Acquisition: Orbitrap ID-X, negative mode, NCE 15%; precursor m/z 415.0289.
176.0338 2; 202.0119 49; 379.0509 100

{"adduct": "[M+Cl]-", "formula": "C15H10F6N2O3", "precursor_ion": "C15H10ClF6N2O3-", "fragments": "379.0509 C15H9F6N2O3-, 202.0119 C8H3F3NO2-", "groups": "phenol, urea, benzene ring, trifluoromethyl", "smiles": "O=C(Nc1cc(C(F)(F)F)ccc1O)Nc1cc(C(F)(F)F)ccc1O"}
